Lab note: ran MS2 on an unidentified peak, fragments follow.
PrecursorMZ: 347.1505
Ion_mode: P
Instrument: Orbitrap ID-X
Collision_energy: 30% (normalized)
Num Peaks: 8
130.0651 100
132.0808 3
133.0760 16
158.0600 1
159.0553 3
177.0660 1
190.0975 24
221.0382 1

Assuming [M+H]+, subtracting the adduct gives 347.1505 - 1.0073 = 346.1432 Da for the neutral.
Exam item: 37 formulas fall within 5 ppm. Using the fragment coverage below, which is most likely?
C11H20FN8O2P +0.4 ppm, 99%
C20H18N4O2 +0.7 ppm, 99%
C10H16F2N10O2 +1.9 ppm, 99%
C17H19FN4O3 -2.6 ppm, 99%
Fragment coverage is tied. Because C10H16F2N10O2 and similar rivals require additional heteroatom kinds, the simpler C20H18N4O2 is chosen (+0.7 ppm; RDBE 14).
Proposed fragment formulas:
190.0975 C10H12N3O+, loss of C10H7NO
133.0760 C8H9N2+, loss of C12H10N2O2
130.0651 C9H8N+, loss of C11H11N3O2; indolylmethyl (quinolinium)
Suggested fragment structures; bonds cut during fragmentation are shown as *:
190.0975 *Nc1ccc2[nH]c(C(=O)NC)cc2c1
133.0760 *Nc1ccc2[nH]c(*)cc2c1
130.0651 *Cc1c[nH]c2ccccc12
The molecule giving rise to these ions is CNC(=O)c1cc2cc(NC(=O)Cc3c[nH]c4ccccc34)ccc2[nH]1 (C20H18N4O2).
